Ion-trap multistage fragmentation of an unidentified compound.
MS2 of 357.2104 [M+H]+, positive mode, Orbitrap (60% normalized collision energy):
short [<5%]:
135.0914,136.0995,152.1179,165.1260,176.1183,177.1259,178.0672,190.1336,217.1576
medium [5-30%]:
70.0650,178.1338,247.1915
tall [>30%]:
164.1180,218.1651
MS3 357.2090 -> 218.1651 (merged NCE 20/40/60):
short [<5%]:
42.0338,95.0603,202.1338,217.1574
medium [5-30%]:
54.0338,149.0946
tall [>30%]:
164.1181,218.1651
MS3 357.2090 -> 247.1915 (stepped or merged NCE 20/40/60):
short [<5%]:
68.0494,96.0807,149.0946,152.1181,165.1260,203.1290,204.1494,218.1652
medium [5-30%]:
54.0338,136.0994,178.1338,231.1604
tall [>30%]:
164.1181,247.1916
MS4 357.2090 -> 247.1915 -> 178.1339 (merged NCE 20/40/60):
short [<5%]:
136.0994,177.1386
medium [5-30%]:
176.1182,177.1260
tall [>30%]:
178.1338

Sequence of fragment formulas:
C17H27F2N4O2+ -(C4H7F2NO2)-> C13H20N3+
C17H27F2N4O2+ -(C3H4F2O2)-> C14H23N4+ -(C4H7N)-> C10H16N3+
{"formula": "C17H26F2N4O2", "smiles": "CC(C)c1nc(C)cc(N2CCC(N(C)C(=O)COC(F)F)CC2)n1"}
